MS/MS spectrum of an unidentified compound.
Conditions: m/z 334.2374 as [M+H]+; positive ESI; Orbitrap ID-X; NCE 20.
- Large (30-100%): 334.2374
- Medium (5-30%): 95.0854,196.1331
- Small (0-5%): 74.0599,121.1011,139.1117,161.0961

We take [M+H]+, so the intact neutral weighs 334.2374 - 1.0073 = 333.2301 Da.
Formula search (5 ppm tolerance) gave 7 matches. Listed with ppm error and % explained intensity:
C20H31NO3 -0.8 ppm, 100%
C15H32ClN5O +1.8 ppm, 32%
C14H32N5O2P +2.3 ppm, 95%
C13H31N7OS -2.9 ppm, 37%
C13H28FN7O2 +3.8 ppm, 95%
Fragment-based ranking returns C20H31NO3; error = -0.8 ppm, RDBE = 6.
Peak-by-peak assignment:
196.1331 C11H18NO2+, loss of C9H14O
139.1117 C9H15O+, loss of C11H17NO2
95.0854 C7H11+, loss of C13H21NO3
Solution: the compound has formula C20H31NO3 and SMILES Cc1cccc(C)c1OCC(O)CNC1CCCC12CCOCC2.
